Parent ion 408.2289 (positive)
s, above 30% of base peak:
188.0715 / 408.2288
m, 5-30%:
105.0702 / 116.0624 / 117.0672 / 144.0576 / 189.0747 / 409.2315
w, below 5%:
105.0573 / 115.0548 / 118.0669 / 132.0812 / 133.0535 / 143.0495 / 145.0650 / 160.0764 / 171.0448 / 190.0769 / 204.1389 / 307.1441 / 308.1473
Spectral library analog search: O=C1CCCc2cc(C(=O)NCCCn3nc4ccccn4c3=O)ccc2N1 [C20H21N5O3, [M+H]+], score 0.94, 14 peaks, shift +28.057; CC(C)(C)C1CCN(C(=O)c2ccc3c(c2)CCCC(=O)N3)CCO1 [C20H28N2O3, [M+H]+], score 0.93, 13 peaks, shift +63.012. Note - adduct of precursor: [M+H]+. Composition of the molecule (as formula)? C24H29N3O3. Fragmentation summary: 307.1441 C19H19N2O2+, 204.1389 C13H18NO+, 188.0715 C11H10NO2+, 171.0448 C11H7O2+, 160.0764 C10H10NO+, 132.0812 C9H10N+, 116.0624 C9H8+, 105.0702 C8H9+. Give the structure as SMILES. O=C1CCCc2cc(C(=O)NCc3ccccc3CN3CCC(O)CC3)ccc2N1. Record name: N-({2-[(4-hydroxypiperidin-1-yl)methyl]phenyl}methyl)-2-oxo-2,3,4,5-tetrahydro-1H-1-benzazepine-7-carboxamide. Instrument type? Bruker timsTOF Pro 2. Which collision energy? stepped 20/40/60 eV. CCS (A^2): 207.5.
